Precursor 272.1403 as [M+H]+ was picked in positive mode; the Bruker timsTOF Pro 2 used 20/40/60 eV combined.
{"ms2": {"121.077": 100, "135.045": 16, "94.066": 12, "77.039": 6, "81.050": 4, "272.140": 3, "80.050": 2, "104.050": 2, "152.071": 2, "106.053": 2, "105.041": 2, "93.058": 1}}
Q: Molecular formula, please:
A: C15H17N3O2
Q: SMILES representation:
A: c1cc(CNC2CCCc3cn[nH]c32)c2c(c1)OCO2
Q: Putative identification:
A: N-[(1,3-dioxaindan-4-yl)methyl]-4,5,6,7-tetrahydro-1H-indazol-7-amine
